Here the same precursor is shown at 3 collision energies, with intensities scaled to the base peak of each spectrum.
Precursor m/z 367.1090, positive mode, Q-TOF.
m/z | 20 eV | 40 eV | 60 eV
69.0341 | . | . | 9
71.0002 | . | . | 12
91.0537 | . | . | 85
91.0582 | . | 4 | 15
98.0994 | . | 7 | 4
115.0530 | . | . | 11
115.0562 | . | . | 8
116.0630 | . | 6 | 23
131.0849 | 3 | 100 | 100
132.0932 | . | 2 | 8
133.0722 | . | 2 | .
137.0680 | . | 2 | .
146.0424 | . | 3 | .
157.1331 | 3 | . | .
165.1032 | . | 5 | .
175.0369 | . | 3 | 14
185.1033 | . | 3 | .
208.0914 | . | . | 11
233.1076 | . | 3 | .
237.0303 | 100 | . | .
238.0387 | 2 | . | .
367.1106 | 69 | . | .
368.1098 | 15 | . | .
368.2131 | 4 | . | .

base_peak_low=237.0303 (C8H10N2NaO3S+); base_peak_high=131.0849 (C10H11+)
1. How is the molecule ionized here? [M+Na]+
2. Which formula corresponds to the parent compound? C18H20N2O3S
3. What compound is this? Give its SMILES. CC(=O)Nc1ccc(S(=O)(=O)NC2CCc3cc(C)ccc32)cc1
4. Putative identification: N-{4-[(5-methyl-2,3-dihydro-1H-inden-1-yl)sulfamoyl]phenyl}acetamide
